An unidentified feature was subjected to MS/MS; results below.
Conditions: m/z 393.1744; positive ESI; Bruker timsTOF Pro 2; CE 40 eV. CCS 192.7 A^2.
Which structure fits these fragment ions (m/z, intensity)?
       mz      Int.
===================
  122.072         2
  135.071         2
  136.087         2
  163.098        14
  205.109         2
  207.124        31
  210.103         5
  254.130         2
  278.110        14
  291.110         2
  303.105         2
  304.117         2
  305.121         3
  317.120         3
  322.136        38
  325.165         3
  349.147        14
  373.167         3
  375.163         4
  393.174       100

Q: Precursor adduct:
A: [M+H]+
Q: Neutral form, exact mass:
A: 392.1660
Q: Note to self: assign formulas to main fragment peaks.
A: 375.163 C19H21F2N4O2+; 349.147 C17H19F2N4O2+; 278.110 C14H14F2N3O+; 210.103 C13H12N3+; 207.124 C10H15N4O+
Q: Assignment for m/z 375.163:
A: C19H21F2N4O2+
Q: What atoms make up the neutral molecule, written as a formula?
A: C19H22F2N4O3
Q: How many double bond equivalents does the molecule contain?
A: 10
Q: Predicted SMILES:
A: FC(F)Oc1ccc(C2CN(c3ccnc(N4CCOCC4)n3)CCO2)cc1
